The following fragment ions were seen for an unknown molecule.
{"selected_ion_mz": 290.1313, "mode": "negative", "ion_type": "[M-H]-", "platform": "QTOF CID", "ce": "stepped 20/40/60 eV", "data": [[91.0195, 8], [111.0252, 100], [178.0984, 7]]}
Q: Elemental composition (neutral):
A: C15H18FN3O2
Q: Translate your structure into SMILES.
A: CCc1cc(C(=O)NCC(C)Oc2cccc(F)c2)[nH]n1
Q: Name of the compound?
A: 3-ethyl-N-[2-(3-fluorophenoxy)propyl]-1H-pyrazole-5-carboxamide
